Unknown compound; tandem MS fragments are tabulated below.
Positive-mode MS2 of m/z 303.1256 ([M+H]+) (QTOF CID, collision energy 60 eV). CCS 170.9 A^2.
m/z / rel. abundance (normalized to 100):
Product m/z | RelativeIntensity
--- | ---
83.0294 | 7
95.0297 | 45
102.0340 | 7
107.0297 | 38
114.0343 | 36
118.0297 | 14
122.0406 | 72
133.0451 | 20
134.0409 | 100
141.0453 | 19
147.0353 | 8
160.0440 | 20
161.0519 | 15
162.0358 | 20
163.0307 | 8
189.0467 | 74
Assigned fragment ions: 189.0467 C10H6FN2O+; 161.0519 C9H6FN2+; 160.0440 C9H5FN2+; 141.0453 C9H5N2+; 95.0297 C6H4F+. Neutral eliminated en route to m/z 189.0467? C5H10N2O. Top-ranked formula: C15H15FN4O2. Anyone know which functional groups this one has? amide, benzene ring, pyrazole, aryl fluoride. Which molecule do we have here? 1-[1-(2-fluorophenyl)-1H-pyrazole-4-carbonyl]-3-methylazetidine-3-carboxamide. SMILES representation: CC1(C(N)=O)CN(C(=O)c2cnn(-c3ccccc3F)c2)C1.
